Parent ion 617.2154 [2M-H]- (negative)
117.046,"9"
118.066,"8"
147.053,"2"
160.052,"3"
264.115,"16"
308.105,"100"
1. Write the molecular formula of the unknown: C17H15N3O3
2. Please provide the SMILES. O=C(NC(Cc1ccccc1)C(=O)O)c1ccc2nccn2c1
3. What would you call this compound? (2R)-2-({imidazo[1,2-a]pyridin-6-yl}formamido)-3-phenylpropanoic acid
4. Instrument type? Bruker timsTOF Pro 2
5. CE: 20/40/60 eV combined
6. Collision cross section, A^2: 235.8
